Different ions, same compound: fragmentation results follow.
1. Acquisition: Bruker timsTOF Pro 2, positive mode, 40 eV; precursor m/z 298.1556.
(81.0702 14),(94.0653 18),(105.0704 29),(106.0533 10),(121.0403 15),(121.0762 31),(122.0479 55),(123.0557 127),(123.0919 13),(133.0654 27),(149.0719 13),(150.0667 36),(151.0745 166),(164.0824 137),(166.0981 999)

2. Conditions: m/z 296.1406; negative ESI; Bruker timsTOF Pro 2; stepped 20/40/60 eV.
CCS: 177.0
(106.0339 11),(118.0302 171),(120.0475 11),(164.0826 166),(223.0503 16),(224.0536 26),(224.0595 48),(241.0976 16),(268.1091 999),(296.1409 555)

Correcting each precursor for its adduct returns 297.1483 from 298.1556 as [M+H]+; 297.1479 from 296.1406 as [M-H]-.
Based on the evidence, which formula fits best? C17H19N3O2
Annotated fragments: from the [M-H]- precursor, 268.1091 C15H14N3O2-, 224.0595 C13H8N2O2-, 164.0826 C8H10N3O-, 118.0302 C7H4NO-
Suggested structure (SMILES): c1(C(=O)NC2CCOc3ccccc32)ccnc(N(C)C)c1
